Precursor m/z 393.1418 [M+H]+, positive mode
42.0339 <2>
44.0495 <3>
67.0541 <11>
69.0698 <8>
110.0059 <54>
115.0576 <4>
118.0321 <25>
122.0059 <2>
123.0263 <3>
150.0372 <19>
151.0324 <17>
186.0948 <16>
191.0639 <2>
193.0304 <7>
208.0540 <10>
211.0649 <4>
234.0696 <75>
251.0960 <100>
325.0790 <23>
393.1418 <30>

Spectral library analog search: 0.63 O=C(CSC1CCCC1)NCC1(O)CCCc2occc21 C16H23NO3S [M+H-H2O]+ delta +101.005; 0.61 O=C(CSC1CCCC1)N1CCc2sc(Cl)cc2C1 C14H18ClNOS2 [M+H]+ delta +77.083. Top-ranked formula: C18H24N4O2S2. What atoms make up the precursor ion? C18H25N4O2S2+. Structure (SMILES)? O=C(CSC1CCCC1)NCCn1nc(-c2cccs2)n(C2CC2)c1=O. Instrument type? Orbitrap ID-X. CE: NCE 20/30/60 merged.
